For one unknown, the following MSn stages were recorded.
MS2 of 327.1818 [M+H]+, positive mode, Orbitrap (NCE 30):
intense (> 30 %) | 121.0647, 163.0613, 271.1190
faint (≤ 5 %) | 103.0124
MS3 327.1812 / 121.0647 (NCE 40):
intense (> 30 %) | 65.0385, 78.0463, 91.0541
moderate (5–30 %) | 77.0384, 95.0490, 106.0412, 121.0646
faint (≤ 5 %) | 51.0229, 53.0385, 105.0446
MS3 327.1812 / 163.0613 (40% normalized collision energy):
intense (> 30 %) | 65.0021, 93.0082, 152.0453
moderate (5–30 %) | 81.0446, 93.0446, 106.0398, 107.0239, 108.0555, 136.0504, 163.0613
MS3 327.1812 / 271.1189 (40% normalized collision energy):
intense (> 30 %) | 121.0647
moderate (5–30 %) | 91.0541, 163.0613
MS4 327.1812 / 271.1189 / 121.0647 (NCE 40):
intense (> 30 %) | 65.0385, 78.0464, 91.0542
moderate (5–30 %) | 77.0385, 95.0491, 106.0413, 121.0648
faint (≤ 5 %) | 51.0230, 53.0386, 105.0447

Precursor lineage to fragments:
C18H23N4O2+, minus C10H14N4O gives C8H9O+
C18H23N4O2+, minus C11H16O gives C7H7N4O+
C18H23N4O2+, minus C4H8 gives C14H15N4O2+, minus C6H6N4O gives C8H9O+
{"formula": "C18H22N4O2", "smiles": "COc1cccc(Cn2nc(C)c3cnn(C(C)(C)C)c3c2=O)c1"}
